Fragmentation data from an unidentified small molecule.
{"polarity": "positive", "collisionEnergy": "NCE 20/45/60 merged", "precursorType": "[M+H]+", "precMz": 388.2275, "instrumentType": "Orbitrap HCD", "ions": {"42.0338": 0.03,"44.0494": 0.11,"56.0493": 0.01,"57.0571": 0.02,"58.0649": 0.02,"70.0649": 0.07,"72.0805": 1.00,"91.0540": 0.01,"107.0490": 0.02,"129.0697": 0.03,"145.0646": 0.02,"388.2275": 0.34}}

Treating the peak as [M+H]+ leaves a neutral of 388.2275 - 1.0073 = 387.2202 Da.
Only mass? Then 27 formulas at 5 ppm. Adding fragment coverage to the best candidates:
C26H29NO2 +1.0 ppm, 100%
C23H30FNO3 -1.9 ppm, 100%
C16H27F2N7O2 +2.1 ppm, 100%
C21H30ClN5 +3.2 ppm, 100%
Fragments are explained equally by C26H29NO2 and C21H30ClN5; identified formula C26H29NO2 (+1.0 ppm, RDBE 13).
Proposed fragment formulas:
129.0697 C10H9+, loss of C16H21NO2
72.0805 C4H10N+, loss of C22H20O2
70.0649 C4H8N+, loss of C22H22O2
44.0494 C2H6N+, loss of C24H24O2
42.0338 C2H4N+, loss of C24H26O2
Q: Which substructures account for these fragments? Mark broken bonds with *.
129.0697 *C(*)=C(CC)c1ccccc1
72.0805 *CCN(C)C
70.0649 *CCN(C)C
Superclass/class: Phenylpropanoids and polyketides / Stilbenes
Source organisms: Penicillium aurantiacobrunneum
Pretty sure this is 4-Hydroxytamoxifen, C26H29NO2, SMILES CCC(=C(c1ccc(O)cc1)c1ccc(OCCN(C)C)cc1)c1ccccc1.
